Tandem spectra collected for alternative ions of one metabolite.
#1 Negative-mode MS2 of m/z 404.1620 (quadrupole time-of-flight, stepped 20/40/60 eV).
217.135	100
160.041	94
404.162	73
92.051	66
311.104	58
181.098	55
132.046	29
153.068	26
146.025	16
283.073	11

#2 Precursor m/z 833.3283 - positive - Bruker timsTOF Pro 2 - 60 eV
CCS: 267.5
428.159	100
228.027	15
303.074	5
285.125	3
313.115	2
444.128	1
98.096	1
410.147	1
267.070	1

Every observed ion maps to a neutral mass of 405.1693 from 404.1620 as [M-H]-, 405.1695 from 833.3283 as [2M+Na]+.
Formula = C23H23N3O4
Fragments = from the [2M+Na]+ precursor, 428.159 C23H23N3NaO4+, 303.074 C16H12N2NaO3+
Smiles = CC(C)(C(=O)Nc1ccccc1)N(C(=O)CN1C(=O)c2ccccc2C1=O)C1CC1
